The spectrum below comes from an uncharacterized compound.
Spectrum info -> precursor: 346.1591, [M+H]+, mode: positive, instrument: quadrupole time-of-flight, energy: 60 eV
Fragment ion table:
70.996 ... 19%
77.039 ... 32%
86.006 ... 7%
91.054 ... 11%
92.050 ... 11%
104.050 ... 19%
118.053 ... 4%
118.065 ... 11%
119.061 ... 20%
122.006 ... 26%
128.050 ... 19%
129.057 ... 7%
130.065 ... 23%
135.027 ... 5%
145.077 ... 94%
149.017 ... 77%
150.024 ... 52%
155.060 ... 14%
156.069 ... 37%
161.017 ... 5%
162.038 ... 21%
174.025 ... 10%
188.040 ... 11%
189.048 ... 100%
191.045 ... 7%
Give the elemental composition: C18H23N3O2S. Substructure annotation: carboxylic acid; tertiary amine; aniline nitrogen; benzene ring; piperidine; thiazole. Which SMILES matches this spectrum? CC1CC(C(=O)O)CC(C)N1Cc1csc(Nc2ccccc2)n1.
